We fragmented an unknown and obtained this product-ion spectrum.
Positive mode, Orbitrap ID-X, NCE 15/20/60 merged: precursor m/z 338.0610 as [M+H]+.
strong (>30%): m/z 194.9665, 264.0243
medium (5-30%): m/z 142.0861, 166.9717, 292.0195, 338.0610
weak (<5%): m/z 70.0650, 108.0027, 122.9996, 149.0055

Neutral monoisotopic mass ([M+H]+): 338.0610 - 1.0073 = 337.0537 Da
Elemental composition C16H16ClNO3S (-0.6 ppm, RDBE 9), picked from 46 formulas within 5 ppm.
MS2 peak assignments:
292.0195 C14H11ClNO2S+, loss of ethanol (C2H6O)
264.0243 C13H11ClNOS+, loss of C3H6O2 (methyl acetate or propionic acid)
194.9665 C9H4ClOS+, loss of C7H13NO2
166.9717 C8H4ClS+, loss of C8H13NO3
142.0861 C7H12NO2+, loss of C9H5ClOS
Structural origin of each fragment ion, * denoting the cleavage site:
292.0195 *C(=O)C1CCCN1C(=O)c1sc2ccccc2c1Cl
264.0243 *C1CCCN1C(=O)c1sc2ccccc2c1Cl
194.9665 *C(=O)c1sc2ccccc2c1Cl
166.9717 *c1sc2ccccc2c1Cl
Answer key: ethyl 1-[(3-chloro-1-benzothien-2-yl)carbonyl]-2-pyrrolidinecarboxylate (C16H16ClNO3S); SMILES CCOC(=O)C1CCCN1C(=O)c1sc2ccccc2c1Cl
Heads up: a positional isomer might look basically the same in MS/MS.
